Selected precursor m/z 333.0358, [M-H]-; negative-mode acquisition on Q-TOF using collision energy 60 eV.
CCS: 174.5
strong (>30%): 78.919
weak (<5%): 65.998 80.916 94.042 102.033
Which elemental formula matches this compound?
C14H15BrN4O
Annotate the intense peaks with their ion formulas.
78.919 Br-
Going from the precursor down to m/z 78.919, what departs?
C14H14N4O
RDBE:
9
Name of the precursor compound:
N-[(3-bromophenyl)methyl]-N-(cyclopropylmethyl)-1H-1,2,3-triazole-4-carboxamide
What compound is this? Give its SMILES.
O=C(c1c[nH]nn1)N(Cc1cccc(Br)c1)CC1CC1
